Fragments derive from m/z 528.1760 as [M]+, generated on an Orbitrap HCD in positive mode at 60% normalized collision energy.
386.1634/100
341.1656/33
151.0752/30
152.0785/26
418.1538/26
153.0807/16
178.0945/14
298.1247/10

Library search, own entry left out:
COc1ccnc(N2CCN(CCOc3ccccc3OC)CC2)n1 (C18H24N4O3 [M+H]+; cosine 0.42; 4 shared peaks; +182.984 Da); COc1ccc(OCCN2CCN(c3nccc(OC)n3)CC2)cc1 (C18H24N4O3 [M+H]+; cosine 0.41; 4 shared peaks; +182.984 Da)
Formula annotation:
C29H26N3O7+
Which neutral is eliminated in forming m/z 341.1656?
C6H5NO6
Present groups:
carboxylic acid; imide; aniline nitrogen; benzene ring
Proposed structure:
O=C1CCC(=O)N1OC(=O)c1ccc(-c2c3ccc(=[N+](C)C)cc-3oc3cc(N(C)C)ccc23)c(C(=O)O)c1
